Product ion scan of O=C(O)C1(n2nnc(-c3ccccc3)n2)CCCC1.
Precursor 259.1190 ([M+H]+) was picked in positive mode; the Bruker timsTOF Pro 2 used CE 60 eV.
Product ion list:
(104.050 100); (90.047 49); (77.039 48) = C6H5+; (89.039 24); (119.061 5); (67.055 4) = C5H7+; (118.053 2); (92.050 2)
Ion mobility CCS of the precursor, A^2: 160.3
